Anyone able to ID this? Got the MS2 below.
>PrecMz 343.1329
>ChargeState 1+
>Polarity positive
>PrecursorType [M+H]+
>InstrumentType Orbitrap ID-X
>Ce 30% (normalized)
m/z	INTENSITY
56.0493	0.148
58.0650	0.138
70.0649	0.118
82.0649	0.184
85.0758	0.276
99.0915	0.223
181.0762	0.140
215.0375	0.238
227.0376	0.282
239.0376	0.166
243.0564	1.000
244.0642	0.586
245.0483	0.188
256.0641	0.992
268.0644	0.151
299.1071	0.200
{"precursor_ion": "C18H20ClN4O+", "fragments": "256.0641 C14H11ClN3+; 244.0642 C13H11ClN3+; 227.0376 C13H8ClN2+", "formula": "C18H19ClN4O", "rdbe": "11", "groups": "aniline nitrogen; benzene ring; piperazine; aryl chloride", "smiles": "C[N+]1([O-])CCN(C2=Nc3cc(Cl)ccc3Nc3ccccc32)CC1", "name": "Clozapine N-oxide"}
